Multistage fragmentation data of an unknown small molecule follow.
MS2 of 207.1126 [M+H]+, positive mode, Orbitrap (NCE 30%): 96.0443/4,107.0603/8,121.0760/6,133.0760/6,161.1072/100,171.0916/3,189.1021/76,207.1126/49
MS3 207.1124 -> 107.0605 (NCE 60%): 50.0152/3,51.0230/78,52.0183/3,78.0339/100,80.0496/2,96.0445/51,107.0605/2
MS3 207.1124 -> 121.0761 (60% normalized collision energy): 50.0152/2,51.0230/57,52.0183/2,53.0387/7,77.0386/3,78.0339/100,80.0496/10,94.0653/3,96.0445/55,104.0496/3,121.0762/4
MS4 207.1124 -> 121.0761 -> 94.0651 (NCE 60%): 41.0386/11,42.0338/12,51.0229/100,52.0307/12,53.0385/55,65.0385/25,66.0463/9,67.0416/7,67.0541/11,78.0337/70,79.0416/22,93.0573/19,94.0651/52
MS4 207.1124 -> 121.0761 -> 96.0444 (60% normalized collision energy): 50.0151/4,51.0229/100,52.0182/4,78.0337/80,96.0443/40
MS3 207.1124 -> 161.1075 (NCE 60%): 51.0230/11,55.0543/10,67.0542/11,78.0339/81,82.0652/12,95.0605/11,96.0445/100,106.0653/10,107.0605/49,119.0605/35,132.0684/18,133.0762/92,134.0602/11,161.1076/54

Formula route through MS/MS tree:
C11H15N2O2+ -(C5H8O2)-> C6H7N2+
C11H15N2O2+ -(C4H6O2)-> C7H9N2+ -(CHN)-> C6H8N+
C11H15N2O2+ -(CH2O2)-> C10H13N2+
formula	C11H14N2O2
smiles	O=C(O)C1CCCN(c2ccccn2)C1
